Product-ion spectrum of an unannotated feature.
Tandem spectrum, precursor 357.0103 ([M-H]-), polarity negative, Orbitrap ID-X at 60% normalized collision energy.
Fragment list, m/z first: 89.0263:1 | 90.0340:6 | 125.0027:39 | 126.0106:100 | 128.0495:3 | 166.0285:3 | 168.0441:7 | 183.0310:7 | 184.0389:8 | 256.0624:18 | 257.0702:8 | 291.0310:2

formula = C17H11ClN2O3S
groups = lactam; aniline nitrogen; sulfonamide; benzene ring; aryl chloride
smiles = c1c(S(=O)(=O)Nc2ccccc2Cl)cc2c3c(cccc13)NC2=O
name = N-(2-chlorophenyl)-2-oxo-1,2-dihydrobenzo[cd]indole-4-sulfonamide
